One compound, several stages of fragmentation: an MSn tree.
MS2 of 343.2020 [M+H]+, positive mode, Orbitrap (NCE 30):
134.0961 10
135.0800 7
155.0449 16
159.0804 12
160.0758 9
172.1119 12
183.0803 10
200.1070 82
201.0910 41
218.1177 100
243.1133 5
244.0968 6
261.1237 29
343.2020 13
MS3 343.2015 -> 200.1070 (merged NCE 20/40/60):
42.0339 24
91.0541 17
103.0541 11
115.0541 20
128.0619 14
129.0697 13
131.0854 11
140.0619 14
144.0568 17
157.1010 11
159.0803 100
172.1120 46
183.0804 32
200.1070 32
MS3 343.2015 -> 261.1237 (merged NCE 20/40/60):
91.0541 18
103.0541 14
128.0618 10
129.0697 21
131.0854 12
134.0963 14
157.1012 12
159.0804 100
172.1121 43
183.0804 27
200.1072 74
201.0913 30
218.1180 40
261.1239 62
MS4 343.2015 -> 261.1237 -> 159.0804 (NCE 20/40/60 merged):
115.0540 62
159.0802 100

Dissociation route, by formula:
C20H27N2O3+ -(C7H13NO2)-> C13H14NO+
C20H27N2O3+ -(C6H10)-> C14H17N2O3+ -(C3H6N2O2)-> C11H11O+
1. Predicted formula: C20H26N2O3
2. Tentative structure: CCc1ccc(C2NC(=O)NC(C)=C2C(=O)OC2CCCCC2)cc1
